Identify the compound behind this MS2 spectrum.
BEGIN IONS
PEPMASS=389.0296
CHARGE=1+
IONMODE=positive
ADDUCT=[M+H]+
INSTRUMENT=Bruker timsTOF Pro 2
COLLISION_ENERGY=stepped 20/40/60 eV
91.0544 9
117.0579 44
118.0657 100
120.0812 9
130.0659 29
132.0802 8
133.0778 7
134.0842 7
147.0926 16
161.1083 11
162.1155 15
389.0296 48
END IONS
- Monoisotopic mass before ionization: 388.0215
- Precursor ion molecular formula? C16H16Cl2FN2O2S+
- Which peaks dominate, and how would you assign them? 162.1155 C10H14N2+; 134.0842 C8H10N2+; 132.0802 C9H10N+; 120.0812 C8H10N+; 91.0544 C7H7+
- Substructure-indicative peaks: 91.0544 = benzyl/tropylium
- Elemental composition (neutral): C16H15Cl2FN2O2S
- Resolved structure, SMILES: CN1CCN(S(=O)(=O)c2ccc(Cl)c(F)c2Cl)c2ccccc2C1
- Identify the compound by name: 1-(2,4-dichloro-3-fluorobenzenesulfonyl)-4-methyl-2,3,4,5-tetrahydro-1H-1,4-benzodiazepine
